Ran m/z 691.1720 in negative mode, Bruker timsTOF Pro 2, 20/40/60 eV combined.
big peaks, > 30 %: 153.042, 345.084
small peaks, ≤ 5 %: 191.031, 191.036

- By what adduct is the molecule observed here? [2M-H]-
- Formula: C16H15FN4O2S
- Composition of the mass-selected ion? C32H29F2N8O4S2-
- Can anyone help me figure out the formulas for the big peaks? 153.042 C5H5N4O2-
- What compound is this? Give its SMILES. Cc1sc(C(=O)NCCc2n[nH]c(=O)[nH]2)cc1-c1ccc(F)cc1
- Give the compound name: 4-(4-fluorophenyl)-5-methyl-N-[2-(5-oxo-4,5-dihydro-1H-1,2,4-triazol-3-yl)ethyl]thiophene-2-carboxamide
